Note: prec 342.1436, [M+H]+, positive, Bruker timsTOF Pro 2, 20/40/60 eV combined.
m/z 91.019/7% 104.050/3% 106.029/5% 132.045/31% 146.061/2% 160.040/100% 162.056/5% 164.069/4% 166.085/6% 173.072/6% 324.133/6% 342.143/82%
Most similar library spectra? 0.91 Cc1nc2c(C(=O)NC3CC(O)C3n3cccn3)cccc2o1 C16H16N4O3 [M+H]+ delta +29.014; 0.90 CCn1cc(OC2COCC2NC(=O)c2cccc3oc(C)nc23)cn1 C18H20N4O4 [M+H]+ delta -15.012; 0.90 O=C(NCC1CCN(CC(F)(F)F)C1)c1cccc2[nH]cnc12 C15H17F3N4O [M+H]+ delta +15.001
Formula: C16H18F3N3O2
Major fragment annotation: 324.133 C16H17F3N3O+, 166.085 C7H11F3N+, 160.040 C9H6NO2+
Annotated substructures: amide; tertiary amine; benzene ring; pyrrolidine; trifluoromethyl
Proposed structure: Cc1nc2c(C(=O)NCC3CCN(CC(F)(F)F)C3)cccc2o1
